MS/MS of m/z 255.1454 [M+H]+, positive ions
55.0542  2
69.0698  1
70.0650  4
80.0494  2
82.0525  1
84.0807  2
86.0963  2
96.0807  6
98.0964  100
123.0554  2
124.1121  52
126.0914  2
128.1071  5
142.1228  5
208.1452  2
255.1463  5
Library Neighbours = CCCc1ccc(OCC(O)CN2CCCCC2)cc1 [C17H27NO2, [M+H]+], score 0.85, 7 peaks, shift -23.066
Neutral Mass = 254.1379
Formula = C11H18N4O3
Fragments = 124.1121 C8H14N+, 98.0964 C6H12N+, 96.0807 C6H10N+
Smiles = [N+](=O)([O-])c1nccn1CC(O)CN1CCCCC1
Name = Pimonidazole
Instrument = Orbitrap ID-X
Collision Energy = NCE 45%
